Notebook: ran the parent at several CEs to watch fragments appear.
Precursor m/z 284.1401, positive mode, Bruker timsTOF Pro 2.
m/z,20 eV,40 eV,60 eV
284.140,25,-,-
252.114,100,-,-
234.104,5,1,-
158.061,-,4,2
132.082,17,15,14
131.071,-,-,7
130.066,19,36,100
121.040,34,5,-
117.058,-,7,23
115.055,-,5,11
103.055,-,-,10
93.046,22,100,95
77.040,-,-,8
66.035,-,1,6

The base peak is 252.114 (C15H14N3O+) when the collision energy is low and 130.066 (C9H8N+) when it is high.
ADDUCT: [M+H]+
FRAGMENTS: 252.114 C15H14N3O+, 132.082 C9H10N+, 130.066 C9H8N+, 121.040 C6H5N2O+, 117.058 C8H7N+, 115.055 C9H7+, 93.046 C5H5N2+
FORMULA: C16H17N3O2
SMILES: COC1Cc2ccccc2N(C(=O)c2cnc(C)cn2)C1
